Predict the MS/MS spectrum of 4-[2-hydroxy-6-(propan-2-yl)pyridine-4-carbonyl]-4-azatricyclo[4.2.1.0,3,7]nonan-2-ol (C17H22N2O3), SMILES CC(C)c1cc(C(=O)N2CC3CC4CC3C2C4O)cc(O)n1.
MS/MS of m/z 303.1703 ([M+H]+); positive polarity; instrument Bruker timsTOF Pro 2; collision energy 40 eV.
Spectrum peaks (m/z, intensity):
77.039 40 C6H5+
81.071 31 C6H9+
91.055 90 C7H7+
93.057 23 C6H7N+
93.070 160 C7H9+
95.050 68 C6H7O+
108.081 104 C7H10N+
136.076 507 C8H10NO+
164.071 999 C9H10NO2+
191.083 85 C10H11N2O2+
193.099 30 C10H13N2O2+
205.098 127 C11H13N2O2+
217.097 49 C12H13N2O2+
243.113 30 C14H15N2O2+
285.161 193 C17H21N2O2+
303.172 64 C17H23N2O3+
CCS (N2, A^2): 175.3
